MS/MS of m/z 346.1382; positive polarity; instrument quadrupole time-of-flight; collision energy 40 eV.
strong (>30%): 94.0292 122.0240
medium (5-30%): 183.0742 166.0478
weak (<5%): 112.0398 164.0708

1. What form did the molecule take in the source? [M+H]+
2. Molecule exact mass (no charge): 345.1300
3. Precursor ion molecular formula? C15H19F3N3O3+
4. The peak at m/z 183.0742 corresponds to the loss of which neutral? C9H9NO2
5. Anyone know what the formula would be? C15H18F3N3O3
6. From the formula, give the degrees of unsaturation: 7
7. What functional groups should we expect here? amide; pyridine; pyrrolidine; trifluoromethyl
8. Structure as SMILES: c1cc(C(=O)N2CC(C(N)=O)C(C(F)(F)F)C2)ncc1OC(C)C
9. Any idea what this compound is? (3S,4S)-1-[5-(propan-2-yloxy)pyridine-2-carbonyl]-4-(trifluoromethyl)pyrrolidine-3-carboxamide
